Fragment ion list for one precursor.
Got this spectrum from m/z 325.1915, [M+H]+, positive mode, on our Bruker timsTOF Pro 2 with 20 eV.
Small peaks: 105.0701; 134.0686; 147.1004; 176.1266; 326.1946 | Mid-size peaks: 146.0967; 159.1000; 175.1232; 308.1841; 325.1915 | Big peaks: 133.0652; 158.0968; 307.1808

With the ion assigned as [M+H]+, the free molecule has mass 325.1915 - 1.0073 = 324.1842.
Considering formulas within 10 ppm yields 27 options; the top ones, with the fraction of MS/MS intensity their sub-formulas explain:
C20H24N2O2 +1.4 ppm, 86%
C17H25FN2O3 -2.2 ppm, 52%
C10H22F2N8O2 +2.6 ppm, 63%
C15H25ClN6 +4.0 ppm, 51%
C13H21FN8O +6.1 ppm, 86%
Parsimony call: C20H24N2O2 (+1.4 ppm, RDBE 10) beats C13H21FN8O, which covers the fragments equally but needs more heteroatom kinds.
Candidate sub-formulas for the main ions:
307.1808 C20H23N2O+, loss of water (H2O)
175.1232 C11H15N2+, loss of C9H10O2
158.0968 C11H12N+, loss of C9H13NO2
146.0967 C10H12N+, loss of C10H13NO2
133.0652 C9H9O+, loss of C11H16N2O
What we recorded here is 1-(3,4-dimethylbenzoyl)-4-[(pyridin-2-yl)methyl]piperidin-4-ol, with formula C20H24N2O2 and SMILES c1(CC2(O)CCN(C(=O)c3ccc(C)c(C)c3)CC2)ccccn1.
